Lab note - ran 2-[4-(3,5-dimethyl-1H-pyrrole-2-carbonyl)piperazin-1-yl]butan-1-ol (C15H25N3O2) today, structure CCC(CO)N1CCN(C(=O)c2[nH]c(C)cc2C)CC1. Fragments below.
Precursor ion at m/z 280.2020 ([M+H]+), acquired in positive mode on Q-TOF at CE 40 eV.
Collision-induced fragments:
77.0385   2 [C6H5+], 85.0766   2 [C4H9N2+], 87.0918   57 [C4H11N2+], 94.0650   9 [C6H8N+], 116.1072   4 [C6H14NO+], 122.0605   74 [C7H8NO+], 141.1394   6 [C8H17N2+], 157.1343   2 [C8H17N2O+], 159.1501   100 [C8H19N2O+]
